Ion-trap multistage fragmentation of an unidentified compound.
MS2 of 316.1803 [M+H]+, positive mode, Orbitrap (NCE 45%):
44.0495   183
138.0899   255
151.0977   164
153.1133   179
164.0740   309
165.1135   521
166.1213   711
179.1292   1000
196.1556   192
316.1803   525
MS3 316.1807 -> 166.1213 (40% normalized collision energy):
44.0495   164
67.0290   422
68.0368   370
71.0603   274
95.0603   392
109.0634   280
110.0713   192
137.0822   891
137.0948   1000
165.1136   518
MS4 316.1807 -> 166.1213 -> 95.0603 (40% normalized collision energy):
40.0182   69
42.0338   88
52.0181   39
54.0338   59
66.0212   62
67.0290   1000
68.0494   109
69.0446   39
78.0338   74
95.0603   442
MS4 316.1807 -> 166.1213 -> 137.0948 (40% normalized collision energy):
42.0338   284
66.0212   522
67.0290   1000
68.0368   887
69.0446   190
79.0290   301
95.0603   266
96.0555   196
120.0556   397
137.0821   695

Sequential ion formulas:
C13H26N5O2S+ -(C5H12NO2S)-> C8H14N4+ -(C3H7N2)-> C5H7N2+
C13H26N5O2S+ -(C5H12NO2S)-> C8H14N4+ -(CH3N)-> C7H11N3+
What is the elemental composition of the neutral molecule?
C13H25N5O2S
2D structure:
CCCCS(=O)(=O)NCCNc1cc(NCC)nc(C)n1
